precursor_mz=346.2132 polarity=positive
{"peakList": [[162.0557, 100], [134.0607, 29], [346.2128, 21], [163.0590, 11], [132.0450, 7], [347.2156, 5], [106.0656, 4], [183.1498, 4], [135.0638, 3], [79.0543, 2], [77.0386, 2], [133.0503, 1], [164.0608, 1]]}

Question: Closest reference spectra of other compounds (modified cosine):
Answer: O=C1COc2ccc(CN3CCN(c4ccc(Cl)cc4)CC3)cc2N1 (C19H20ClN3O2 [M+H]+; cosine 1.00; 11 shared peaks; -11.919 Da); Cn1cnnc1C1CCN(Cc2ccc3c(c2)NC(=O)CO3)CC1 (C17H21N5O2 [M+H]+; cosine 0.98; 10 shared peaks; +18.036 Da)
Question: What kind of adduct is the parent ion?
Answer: [M+H]+
Question: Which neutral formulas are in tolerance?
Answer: C19H27N3O3 (+2.0 ppm), C13H29F2N3O5 (-4.6 ppm), C16H31N3O3S (-7.8 ppm), C15H23N9O (+9.8 ppm); 27 CHNOPSFCl formulas within 10 ppm
Question: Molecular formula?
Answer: C19H27N3O3
Question: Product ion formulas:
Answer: 162.0557 C9H8NO2+, 134.0607 C8H8NO+, 132.0450 C8H6NO+
Question: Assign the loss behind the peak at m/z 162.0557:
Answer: C10H20N2O
Question: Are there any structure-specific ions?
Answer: 77.0386 = phenyl
Question: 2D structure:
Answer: CC1CN(C2CCOCC2)CCN1Cc1ccc2c(c1)NC(=O)CO2
Question: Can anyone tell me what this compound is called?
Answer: 6-{[(2S)-2-methyl-4-(oxan-4-yl)piperazin-1-yl]methyl}-3,4-dihydro-2H-1,4-benzoxazin-3-one
Question: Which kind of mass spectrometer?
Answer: Bruker timsTOF Pro 2
Question: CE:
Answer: 20/40/60 eV combined
Question: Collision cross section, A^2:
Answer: 192.0
